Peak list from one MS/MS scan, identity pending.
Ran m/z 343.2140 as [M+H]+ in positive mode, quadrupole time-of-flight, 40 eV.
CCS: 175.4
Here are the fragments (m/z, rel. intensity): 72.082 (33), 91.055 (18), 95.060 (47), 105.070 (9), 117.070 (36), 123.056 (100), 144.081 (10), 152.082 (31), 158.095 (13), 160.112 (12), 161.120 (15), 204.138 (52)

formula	C19H26N4O2
groups	amide; tertiary amine; benzene ring; morpholine; pyrazole
smiles	CCN1CCOC(CNC(=O)Cc2ccnn2C)C1c1ccccc1
name	N-{[(2S,3S)-4-ethyl-3-phenylmorpholin-2-yl]methyl}-2-(1-methyl-1H-pyrazol-5-yl)acetamide
